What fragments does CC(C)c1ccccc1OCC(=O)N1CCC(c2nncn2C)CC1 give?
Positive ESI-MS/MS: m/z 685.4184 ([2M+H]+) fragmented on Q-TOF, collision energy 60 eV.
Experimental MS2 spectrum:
```
96.0815|2
110.0722|19
167.1302|5
179.1300|4
207.1246|50
283.1555|5
301.1672|52
315.2181|3
325.2027|26
343.2136|100
```
